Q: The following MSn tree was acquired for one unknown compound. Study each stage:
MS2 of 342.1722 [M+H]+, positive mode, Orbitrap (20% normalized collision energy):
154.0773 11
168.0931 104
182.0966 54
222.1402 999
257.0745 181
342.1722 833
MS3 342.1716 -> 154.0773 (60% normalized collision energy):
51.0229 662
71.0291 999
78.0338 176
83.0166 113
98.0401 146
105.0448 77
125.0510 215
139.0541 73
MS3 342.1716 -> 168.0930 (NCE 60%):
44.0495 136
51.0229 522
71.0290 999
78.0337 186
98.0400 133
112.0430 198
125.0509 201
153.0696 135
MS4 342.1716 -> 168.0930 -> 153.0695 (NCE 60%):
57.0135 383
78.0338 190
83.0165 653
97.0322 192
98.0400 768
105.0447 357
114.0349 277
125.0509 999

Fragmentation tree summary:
C18H21FN5O+ -(C11H12N2O)-> C7H9FN3+
C18H21FN5O+ -(C10H10N2O)-> C8H11FN3+ -(CH3)-> C7H8FN3+
{"formula": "C18H20FN5O", "smiles": "CCc1ncnc(N2CCCC(COc3cc(C#N)ccn3)C2)c1F"}
